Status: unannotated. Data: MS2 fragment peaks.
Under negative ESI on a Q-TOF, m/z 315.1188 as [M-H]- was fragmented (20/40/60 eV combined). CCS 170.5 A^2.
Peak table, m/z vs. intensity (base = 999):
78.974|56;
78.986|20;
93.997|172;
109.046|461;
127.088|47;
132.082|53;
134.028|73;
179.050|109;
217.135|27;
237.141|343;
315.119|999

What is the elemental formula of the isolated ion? C14H20FN2O3S-
What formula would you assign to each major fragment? 237.141 C13H18FN2O-, 109.046 C7H6F-, 93.997 CH4NO2S-
Loss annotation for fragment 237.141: CH2O2S
Candidate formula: C14H21FN2O3S
Predicted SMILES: O=S(C)(=O)NC(C)(C)C(=O)NC(C)Cc1ccccc1F
